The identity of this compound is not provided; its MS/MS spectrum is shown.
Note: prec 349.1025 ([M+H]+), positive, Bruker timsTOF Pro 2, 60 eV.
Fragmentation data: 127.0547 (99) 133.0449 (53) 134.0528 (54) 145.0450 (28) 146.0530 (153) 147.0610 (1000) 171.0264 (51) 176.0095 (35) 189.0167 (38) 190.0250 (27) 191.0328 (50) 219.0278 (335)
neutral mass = 348.0944
precursor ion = C17H18FN2O3S+
fragments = 219.0278 C12H8FOS+, 191.0328 C11H8FS+, 189.0167 C11H6FS+, 176.0095 C10H5FS+, 171.0264 C11H7S+
formula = C17H17FN2O3S
rdbe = 10
groups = amide; benzene ring; morpholine; thiophene; aryl fluoride
smiles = Cc1sc(C(=O)N2CCOC(C(N)=O)C2)cc1-c1ccc(F)cc1
name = 4-[4-(4-fluorophenyl)-5-methylthiophene-2-carbonyl]morpholine-2-carboxamide
